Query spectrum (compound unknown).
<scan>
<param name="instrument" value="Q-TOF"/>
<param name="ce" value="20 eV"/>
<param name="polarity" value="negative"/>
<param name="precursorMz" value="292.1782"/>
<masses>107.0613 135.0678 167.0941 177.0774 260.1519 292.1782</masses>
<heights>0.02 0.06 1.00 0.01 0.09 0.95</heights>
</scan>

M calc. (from [M-H]-): 292.1782 + 1.0073 = 293.1855 Da
With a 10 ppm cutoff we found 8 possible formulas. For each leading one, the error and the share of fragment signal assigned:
C14H23N5O2 +1.0 ppm, 100%
C12H28N3O3P -4.6 ppm, 97%
C13H28ClN3O2 -5.2 ppm, 97%
C13H27NO6 +5.6 ppm, 98%
No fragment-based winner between C14H23N5O2 and C13H27NO6; C14H23N5O2 is assigned (+1.0 ppm, RDBE 6).
Main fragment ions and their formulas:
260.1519 C13H18N5O-, loss of methanol (CH4O)
167.0941 C7H11N4O-, loss of C7H11NO
135.0678 C6H7N4-, loss of C8H15NO2
Substructures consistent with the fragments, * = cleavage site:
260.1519 *C1CN(C(=O)CN(CC)C2CC2)CC1c1c[nH]nn1
167.0941 *N1CC(OC)C(c2c[nH]nn2)C1
135.0678 *C1CN(*)CC1c1c[nH]nn1
Note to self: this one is CCN(CC(=O)N1CC(OC)C(c2c[nH]nn2)C1)C1CC1, C14H23N5O2.
